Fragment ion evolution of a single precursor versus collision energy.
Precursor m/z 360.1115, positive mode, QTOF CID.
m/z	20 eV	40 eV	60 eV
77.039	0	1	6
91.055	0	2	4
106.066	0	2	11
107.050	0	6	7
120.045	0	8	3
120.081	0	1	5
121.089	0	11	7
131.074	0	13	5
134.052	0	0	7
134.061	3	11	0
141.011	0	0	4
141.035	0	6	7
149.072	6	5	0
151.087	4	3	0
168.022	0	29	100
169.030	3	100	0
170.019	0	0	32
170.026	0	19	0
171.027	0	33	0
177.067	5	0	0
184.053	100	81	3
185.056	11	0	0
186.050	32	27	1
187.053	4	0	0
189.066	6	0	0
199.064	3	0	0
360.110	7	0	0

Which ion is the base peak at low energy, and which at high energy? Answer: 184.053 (C9H11ClNO+) and 168.022 (C8H7ClNO+), respectively.
ADDUCT	[M+H]+
FORMULA	C18H18ClN3O3
SMILES	COc1cc(Cl)c(C)cc1NCc1nc(-c2ccccc2OC)no1
NAME	4-chloro-2-methoxy-N-{[3-(2-methoxyphenyl)-1,2,4-oxadiazol-5-yl]methyl}-5-methylaniline
